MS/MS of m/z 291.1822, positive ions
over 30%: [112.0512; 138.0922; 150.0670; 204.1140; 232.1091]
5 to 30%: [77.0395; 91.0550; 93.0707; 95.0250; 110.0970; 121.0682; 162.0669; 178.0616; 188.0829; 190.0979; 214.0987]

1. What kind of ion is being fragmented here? [M+H]+
2. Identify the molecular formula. C15H22N4O2
3. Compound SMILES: CC(C)Oc1ccnc(NC2CCC(=O)NC2C2CC2)n1
4. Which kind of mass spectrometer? Bruker timsTOF Pro 2
5. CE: 40 eV
6. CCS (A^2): 176.1
